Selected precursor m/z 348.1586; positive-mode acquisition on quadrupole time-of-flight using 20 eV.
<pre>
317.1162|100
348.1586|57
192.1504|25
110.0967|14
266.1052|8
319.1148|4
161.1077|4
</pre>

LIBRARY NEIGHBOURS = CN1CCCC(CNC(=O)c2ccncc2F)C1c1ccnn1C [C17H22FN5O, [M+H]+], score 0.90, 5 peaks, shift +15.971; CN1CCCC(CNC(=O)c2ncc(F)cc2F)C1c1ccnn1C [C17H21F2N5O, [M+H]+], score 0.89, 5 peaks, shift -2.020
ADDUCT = [M+H]+
FORMULA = C17H22ClN5O
NEUTRAL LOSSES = CH5N (methylamine) to 317.1162
SMILES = CN1CCCC(CNC(=O)c2ccncc2Cl)C1c1ccnn1C
